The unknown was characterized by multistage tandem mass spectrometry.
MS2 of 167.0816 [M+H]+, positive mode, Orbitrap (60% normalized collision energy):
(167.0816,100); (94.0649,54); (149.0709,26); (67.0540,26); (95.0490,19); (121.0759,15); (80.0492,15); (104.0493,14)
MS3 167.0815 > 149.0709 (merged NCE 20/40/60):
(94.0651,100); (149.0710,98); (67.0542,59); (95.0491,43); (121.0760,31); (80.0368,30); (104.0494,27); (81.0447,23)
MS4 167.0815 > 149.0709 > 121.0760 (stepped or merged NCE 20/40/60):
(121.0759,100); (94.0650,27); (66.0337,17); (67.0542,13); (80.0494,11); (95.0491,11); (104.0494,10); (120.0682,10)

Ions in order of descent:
C8H11N2O2+ -(H2O)-> C8H9N2O+ -(CO)-> C7H9N2+
{"formula": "C8H10N2O2", "smiles": "O=C(O)c1ncn2c1CCCC2"}
